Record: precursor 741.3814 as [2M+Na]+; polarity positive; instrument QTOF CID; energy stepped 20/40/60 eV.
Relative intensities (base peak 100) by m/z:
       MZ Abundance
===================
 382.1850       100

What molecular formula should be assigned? C18H25N5O3
